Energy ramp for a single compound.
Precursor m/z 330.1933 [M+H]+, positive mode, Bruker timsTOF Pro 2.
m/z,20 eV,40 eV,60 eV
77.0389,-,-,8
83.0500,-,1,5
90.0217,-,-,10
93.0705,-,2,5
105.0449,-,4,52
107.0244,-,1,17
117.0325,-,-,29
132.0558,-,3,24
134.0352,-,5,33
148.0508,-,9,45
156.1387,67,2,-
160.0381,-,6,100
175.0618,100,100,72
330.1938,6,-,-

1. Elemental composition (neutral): C17H23N5O2
2. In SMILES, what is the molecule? Cc1cc2nccc(NC(=O)N3CC(CC4CCOCC4)C3)n2n1
